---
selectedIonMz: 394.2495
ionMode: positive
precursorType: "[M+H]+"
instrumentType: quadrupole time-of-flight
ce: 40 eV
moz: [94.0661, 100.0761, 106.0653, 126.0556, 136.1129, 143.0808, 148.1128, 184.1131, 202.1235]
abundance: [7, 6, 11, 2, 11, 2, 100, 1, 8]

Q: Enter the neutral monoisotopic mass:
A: 393.2416
Q: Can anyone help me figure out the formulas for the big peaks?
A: 148.1128 C10H14N+; 136.1129 C9H14N+; 106.0653 C7H8N+
Q: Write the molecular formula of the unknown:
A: C24H31N3O2
Q: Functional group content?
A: aniline nitrogen; urea; benzene ring; piperidine
Q: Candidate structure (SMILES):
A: CCCNc1ccc(CNC(=O)N2CCCC3OC(c4ccccc4)CC32)cc1
